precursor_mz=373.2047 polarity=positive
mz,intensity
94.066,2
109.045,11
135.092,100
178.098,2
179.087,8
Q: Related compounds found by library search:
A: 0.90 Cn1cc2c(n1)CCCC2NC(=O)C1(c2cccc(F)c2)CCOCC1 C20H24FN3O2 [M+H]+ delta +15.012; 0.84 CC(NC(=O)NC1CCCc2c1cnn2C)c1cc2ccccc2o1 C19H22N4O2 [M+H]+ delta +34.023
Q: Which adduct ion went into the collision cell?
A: [M+H]+
Q: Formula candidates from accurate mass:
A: C17H26F2N4O3 (+0.3 ppm), C14H31Cl2FN6 (+0.8 ppm), C20H25FN4O2 (+3.4 ppm); 61 CHNOPSFCl formulas within 10 ppm
Q: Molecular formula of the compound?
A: C20H25FN4O2
Q: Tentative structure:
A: O=C(NC1CCCc2c1cnn2C)NC(c1ccc(F)cc1)C1CCCO1
Q: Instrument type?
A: Bruker timsTOF Pro 2
Q: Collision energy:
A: 40 eV
Q: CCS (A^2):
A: 182.1
